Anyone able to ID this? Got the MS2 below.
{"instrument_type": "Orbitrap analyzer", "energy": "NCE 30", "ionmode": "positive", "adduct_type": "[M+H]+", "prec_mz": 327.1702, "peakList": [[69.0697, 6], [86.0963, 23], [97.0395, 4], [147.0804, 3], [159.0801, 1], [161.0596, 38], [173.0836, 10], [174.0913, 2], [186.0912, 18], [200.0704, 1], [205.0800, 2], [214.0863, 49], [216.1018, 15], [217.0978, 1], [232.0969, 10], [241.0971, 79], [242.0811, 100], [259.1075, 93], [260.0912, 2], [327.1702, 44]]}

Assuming [M+H]+, subtracting the adduct gives 327.1702 - 1.0073 = 326.1629 Da for the neutral.
Only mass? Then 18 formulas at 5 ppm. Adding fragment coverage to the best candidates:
C19H22N2O3 -0.4 ppm, 99%
C10H24FN6O3P -0.7 ppm, 90%
C9H20F2N8O3 +0.9 ppm, 99%
C11H24ClFN6O2 -1.2 ppm, 86%
C12H19FN8O2 +4.4 ppm, 54%
Coverage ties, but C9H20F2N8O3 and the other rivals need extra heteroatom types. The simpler C19H22N2O3 is right (-0.4 ppm; RDBE 10).
Product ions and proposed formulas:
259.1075 C14H15N2O3+, loss of C5H8
242.0811 C14H12NO3+, loss of C5H11N
241.0971 C14H13N2O2+, loss of C5H10O
216.1018 C13H14NO2+, loss of C6H9NO
214.0863 C13H12NO2+, loss of C6H11NO
186.0912 C12H12NO+, loss of C7H11NO2
86.0963 C5H12N+, loss of C14H11NO3
Which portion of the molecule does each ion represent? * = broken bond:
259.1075 *NC(=O)Cc1cc(-c2ccc3c(c2)CC(C)O3)on1
242.0811 *C(=O)Cc1cc(-c2ccc3c(c2)CC(C)O3)on1
216.1018 *Cc1cc(-c2ccc3c(c2)CC(C)O3)on1
214.0863 *Cc1cc(-c2ccc3c(c2)CC(C)O3)on1
Pretty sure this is C1(C)Cc2cc(-c3cc(CC(=O)NC4CCCC4)no3)ccc2O1 - formula checks out as C19H22N2O3.
